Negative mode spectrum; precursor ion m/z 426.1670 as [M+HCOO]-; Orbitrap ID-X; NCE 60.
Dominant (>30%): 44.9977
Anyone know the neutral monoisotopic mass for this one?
381.1689
Which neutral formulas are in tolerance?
C21H23N3O4 (-0.2 ppm), C13H25ClFN7O3 (-0.9 ppm), C10H26ClF2N7O4 (-3.9 ppm), C19H28NO5P (-4.5 ppm), C20H28ClNO4 (-5.0 ppm); 42 CHNOPSFCl formulas within 5 ppm
Assigned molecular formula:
C21H23N3O4
Write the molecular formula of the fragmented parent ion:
C22H24N3O6-
Which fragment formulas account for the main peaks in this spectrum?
44.9977 CHO2-
The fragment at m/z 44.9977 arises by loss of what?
C21H23N3O4
Proposed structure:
O=C(NCCc1ccccc1)NCC1CC(=O)N(c2ccc3c(c2)OCO3)C1
